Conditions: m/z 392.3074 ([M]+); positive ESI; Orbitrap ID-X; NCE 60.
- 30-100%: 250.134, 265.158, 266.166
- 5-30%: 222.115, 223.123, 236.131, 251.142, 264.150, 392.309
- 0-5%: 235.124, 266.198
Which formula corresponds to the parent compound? C26H38N3+
Top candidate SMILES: CCCCCCCCC[n+]1c2cc(N(C)C)ccc2cc2ccc(N(C)C)cc21
Which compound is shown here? 3,6-Bis(dimethylamino)-10-nonylacridinium
